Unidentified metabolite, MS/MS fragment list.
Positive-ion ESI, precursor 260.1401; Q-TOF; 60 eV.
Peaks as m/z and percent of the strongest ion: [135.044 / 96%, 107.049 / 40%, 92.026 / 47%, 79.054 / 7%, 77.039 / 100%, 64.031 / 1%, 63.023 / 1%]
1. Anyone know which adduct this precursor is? [M+H]+
2. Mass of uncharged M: 259.1321
3. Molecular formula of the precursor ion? C14H18N3O2+
4. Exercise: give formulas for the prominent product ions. 135.044 C8H7O2+, 107.049 C7H7O+, 77.039 C6H5+
5. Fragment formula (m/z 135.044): C8H7O2+
6. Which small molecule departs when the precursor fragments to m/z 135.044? C6H11N3
7. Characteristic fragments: 135.044 = methylenedioxybenzyl or methoxybenzoyl, 77.039 = phenyl
8. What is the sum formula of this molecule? C14H17N3O2
9. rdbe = 8
10. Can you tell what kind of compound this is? Benzene and substituted derivatives
11. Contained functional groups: amide; methoxy; benzene ring; imidazole
12. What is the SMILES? COc1ccc(C(=O)NCCCn2ccnc2)cc1
